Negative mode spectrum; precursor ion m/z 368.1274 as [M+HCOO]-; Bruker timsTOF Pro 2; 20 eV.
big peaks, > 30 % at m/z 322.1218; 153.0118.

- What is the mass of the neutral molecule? 323.1288
- Formulas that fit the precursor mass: C9H22N7O2PS (-0.4 ppm), C16H14FN7 (-0.8 ppm), C17H22ClNO3 (+1.2 ppm), C14H23ClFNO4 (-2.4 ppm), C7H20ClF2N7O3 (+2.4 ppm); 42 CHNOPSFCl formulas within 10 ppm
- Predicted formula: C17H22ClNO3
- Which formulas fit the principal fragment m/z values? 322.1218 C17H21ClNO3-, 153.0118 C8H6ClO-
- What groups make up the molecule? amide, benzene ring, aryl chloride
- Annotated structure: O1CCC(CCNC(=O)C2COc3ccc(Cl)cc32)CC1C
